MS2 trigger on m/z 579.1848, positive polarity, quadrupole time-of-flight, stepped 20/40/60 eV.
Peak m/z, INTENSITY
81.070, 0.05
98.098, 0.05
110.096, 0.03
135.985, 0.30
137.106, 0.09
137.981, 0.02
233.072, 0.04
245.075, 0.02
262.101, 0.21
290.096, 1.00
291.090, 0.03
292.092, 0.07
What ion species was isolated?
[2M+H]+
Predicted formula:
C14H15N3O2S
The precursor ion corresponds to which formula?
C28H31N6O4S2+
Annotate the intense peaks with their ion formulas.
262.101 C13H16N3OS+, 137.106 C8H13N2+, 135.985 C6H2NOS+, 98.098 C6H12N+, 81.070 C6H9+
Give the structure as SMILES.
N#Cc1csc(C(=O)N2CC(=O)NC3CCCCC32)c1
